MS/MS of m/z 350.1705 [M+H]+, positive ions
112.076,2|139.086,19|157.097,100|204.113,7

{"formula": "C17H23N3O5", "fragments": "204.113 C11H14N3O+; 157.097 C7H13N2O2+; 139.086 C7H11N2O+", "rdbe": "8", "smiles": "COC(=O)c1ccccc1N(C)C(=O)CN1CCCC(O)(C(N)=O)C1", "name": "methyl 2-[2-(3-carbamoyl-3-hydroxypiperidin-1-yl)-N-methylacetamido]benzoate", "instrument": "Orbitrap ID-X", "collision_energy": "NCE 30"}
